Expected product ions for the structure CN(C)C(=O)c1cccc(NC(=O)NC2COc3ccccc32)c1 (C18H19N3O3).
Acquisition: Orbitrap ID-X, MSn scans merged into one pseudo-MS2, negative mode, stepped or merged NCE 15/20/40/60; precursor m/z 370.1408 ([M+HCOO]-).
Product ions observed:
strong (>30%): 163.0870 [C9H11N2O-] 281.1282 [C17H17N2O2-]
medium (5-30%): 324.1339 [C18H18N3O3-] 41.9981 [CNO-] 92.0503 [C6H6N-] 135.0924 [C8H11N2-] 105.0582 [C7H7N-] 91.0425 [C6H5N-] 44.9976
weak (<5%): 107.0500 [C7H7O-] 120.0452 [C7H6NO-] 161.0716 [C9H9N2O-] 93.0341 [C6H5O-] 117.0343 [C8H5O-] 148.0638 [C8H8N2O-]
